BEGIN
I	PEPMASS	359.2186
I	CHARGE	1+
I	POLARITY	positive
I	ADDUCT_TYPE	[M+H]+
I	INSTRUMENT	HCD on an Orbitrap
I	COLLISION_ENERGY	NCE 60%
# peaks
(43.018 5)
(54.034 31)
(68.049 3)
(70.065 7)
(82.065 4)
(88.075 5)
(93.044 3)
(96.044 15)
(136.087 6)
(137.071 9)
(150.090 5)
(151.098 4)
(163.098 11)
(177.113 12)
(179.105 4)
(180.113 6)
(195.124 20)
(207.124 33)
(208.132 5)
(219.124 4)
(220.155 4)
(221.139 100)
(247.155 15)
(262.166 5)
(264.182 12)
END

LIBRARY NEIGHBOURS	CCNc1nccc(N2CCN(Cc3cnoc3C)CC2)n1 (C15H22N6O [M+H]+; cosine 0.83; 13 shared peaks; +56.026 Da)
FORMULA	C18H26N6O2
FRAGMENTS	247.155 C13H19N4O+; 221.139 C11H17N4O+; 207.124 C10H15N4O+; 195.124 C9H15N4O+; 54.034 C3H4N+
SMILES	N1(c2cc(N3CCN(Cc4cnoc4C)CC3)nc(C)n2)CCOCC1
